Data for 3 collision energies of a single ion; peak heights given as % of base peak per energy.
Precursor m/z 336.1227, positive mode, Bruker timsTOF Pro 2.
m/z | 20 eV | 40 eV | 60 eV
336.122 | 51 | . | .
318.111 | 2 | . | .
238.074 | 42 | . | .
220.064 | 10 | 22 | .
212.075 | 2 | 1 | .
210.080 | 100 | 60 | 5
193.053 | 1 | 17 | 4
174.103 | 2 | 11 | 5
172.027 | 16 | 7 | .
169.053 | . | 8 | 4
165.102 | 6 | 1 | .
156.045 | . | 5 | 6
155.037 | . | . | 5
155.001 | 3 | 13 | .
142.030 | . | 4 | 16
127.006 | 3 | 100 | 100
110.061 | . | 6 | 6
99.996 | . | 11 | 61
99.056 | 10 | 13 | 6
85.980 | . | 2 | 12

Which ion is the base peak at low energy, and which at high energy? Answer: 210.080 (C10H13ClN3+) and 127.006 (C5H4ClN2+), respectively.
1. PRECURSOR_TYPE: [M+H]+
2. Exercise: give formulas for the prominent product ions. 238.074 C11H13ClN3O+; 220.064 C11H11ClN3+; 210.080 C10H13ClN3+; 174.103 C10H12N3+; 172.027 C6H7ClN3O+; 155.001 C6H4ClN2O+; 127.006 C5H4ClN2+; 99.056 C4H7N2O+
3. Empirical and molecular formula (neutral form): C15H18ClN5O2
4. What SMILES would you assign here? C1CC(NC(=O)c2nc(C)ncc2Cl)C(Oc2cnn(C)c2)C1
